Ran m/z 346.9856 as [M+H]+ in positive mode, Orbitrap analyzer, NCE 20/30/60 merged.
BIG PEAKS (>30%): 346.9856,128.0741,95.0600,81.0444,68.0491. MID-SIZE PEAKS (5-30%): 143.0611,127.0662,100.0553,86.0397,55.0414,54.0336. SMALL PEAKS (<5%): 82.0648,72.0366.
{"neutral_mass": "345.9787", "precursor_ion": "C12H13BrFN2O2S+", "formula": "C12H12BrFN2O2S", "smiles": "O=S(=O)(Cc1cnn(CCF)c1)c1ccccc1Br"}
